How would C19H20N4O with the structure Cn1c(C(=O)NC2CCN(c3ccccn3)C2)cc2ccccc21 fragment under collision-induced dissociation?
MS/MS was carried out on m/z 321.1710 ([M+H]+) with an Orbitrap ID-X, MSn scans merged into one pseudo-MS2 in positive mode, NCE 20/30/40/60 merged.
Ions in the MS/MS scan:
63.0229[2%]
79.0540[3%]
89.0385[98%]
96.0443[3%]
130.0651[15%]
132.0808[2%]
147.0917[6%]
158.0601[100%]
190.0976[9%]
321.1712[33%]
